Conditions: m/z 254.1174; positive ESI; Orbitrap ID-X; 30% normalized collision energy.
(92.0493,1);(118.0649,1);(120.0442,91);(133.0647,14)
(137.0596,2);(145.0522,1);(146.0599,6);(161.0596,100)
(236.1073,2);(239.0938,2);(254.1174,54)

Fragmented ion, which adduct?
[M+H]+
Which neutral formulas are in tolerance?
C16H15NO2 (-0.6 ppm), C6H13F2N7O2 (+1.0 ppm), C11H15F4NO (+4.5 ppm); 10 CHNOPSFCl formulas within 5 ppm
What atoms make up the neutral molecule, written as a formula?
C16H15NO2
Candidate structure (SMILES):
COc1ccc(C=CC(=O)c2ccc(N)cc2)cc1
Library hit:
(2E)-1-(4-aminophenyl)-3-(4-methoxyphenyl)prop-2-en-1-one
